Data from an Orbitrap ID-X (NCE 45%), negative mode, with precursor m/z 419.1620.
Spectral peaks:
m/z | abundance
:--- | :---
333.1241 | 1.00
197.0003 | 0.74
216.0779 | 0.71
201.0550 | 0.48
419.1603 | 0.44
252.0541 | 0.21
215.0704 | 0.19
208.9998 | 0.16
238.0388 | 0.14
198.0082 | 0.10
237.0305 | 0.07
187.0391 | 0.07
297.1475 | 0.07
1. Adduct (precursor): [M-H]-
2. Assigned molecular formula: C23H29ClO5
3. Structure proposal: CC(=CCc1c(O)c(Cl)c(C)c(C=O)c1O)CCC=C(C)C1CC(=O)C(C)(C)O1
4. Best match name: Ascofuranone
5. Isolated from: Septoria viciae, Ascochyta viciae, Acremonium egyptiacum
